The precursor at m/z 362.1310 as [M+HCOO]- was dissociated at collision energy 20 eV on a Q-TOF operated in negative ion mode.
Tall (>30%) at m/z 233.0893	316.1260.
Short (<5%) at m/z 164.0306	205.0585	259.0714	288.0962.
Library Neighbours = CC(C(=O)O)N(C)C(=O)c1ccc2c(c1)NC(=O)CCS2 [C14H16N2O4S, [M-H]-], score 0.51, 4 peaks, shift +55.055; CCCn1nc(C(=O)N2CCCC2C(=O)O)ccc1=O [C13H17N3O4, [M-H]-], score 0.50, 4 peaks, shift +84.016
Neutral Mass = 317.1340
Candidate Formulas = C10H23NO10 (+1.9 ppm), C12H20FN5O2S (+2.0 ppm), C17H17F2N3O (-3.7 ppm), C7H21ClFN9S (+4.7 ppm), C12H17F2N5O3 (+9.0 ppm); 40 CHNOPSFCl formulas within 10 ppm
Formula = C17H17F2N3O
Groups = amide, benzene ring, pyridine, pyrrolidine, aryl fluoride
Smiles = n1ccc(N2CCCC2C(=O)NC2CC2)c2cc(F)cc(F)c12
